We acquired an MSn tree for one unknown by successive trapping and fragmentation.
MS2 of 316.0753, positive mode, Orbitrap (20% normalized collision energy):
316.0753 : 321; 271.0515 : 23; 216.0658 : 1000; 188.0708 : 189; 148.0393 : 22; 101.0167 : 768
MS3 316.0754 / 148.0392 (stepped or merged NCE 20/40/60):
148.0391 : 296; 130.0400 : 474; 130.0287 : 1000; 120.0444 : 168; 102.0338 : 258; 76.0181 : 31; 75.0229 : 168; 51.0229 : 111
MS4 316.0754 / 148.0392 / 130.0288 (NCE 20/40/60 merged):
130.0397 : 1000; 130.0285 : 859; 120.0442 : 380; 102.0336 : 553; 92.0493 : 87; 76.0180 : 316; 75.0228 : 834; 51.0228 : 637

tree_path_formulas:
C15H14N3O3S+, minus C7H8N2OS gives C8H6NO2+, minus H2O gives C8H4NO+
ADDUCT	[M+H]+
FORMULA	C15H13N3O3S
SMILES	c1cnc(NC(=O)CCCN2C(=O)c3ccccc3C2=O)s1
